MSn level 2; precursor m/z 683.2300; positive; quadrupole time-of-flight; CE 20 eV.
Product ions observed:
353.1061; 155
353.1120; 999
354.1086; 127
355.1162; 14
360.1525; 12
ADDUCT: [2M+Na]+
FORMULA: C17H18N2O5
